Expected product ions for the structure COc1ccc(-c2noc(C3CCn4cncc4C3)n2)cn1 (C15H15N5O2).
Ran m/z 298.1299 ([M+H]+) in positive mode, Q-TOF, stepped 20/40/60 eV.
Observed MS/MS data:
m/z 81.0450:4 "C4H5N2+"; 94.0656:5 "C6H8N+"; 107.0482:5; 121.0767:36 "C7H9N2+"; 135.0435:20; 149.0718:9; 150.0670:46 "C7H8N3O+"; 298.1311:100 "C15H16N5O2+"
